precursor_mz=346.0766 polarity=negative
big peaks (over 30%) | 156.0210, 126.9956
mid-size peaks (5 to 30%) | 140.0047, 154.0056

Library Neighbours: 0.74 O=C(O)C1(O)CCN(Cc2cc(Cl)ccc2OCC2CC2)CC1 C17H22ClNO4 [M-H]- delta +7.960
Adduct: [M-H]-
Neutral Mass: 347.0848
Candidate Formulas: C14H16ClF2N3O3 (-2.7 ppm), C15H11F6N3 (-5.3 ppm), C12H17F4NO4S (+7.0 ppm), C14H13N5O6 (-7.8 ppm); 81 CHNOPSFCl formulas within 10 ppm
Formula: C14H16ClF2N3O3
Precursor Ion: C14H15ClF2N3O3-
Fragments: 126.9956 C6H4ClO-
Groups: lactam, urea, benzene ring, aryl chloride
Smiles: CN1CC(NC(=O)NCc2cc(Cl)ccc2OC(F)F)CC1=O
Instrument: Bruker timsTOF Pro 2
Collision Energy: 60 eV
Ccs: 175.5
